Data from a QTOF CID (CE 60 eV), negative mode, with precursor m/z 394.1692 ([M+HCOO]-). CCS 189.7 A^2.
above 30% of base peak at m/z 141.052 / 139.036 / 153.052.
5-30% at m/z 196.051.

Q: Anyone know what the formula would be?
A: C17H21F2N5O
Q: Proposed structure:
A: CC(CNC(=O)N1CCCC1c1nncn1C)c1ccc(F)c(F)c1
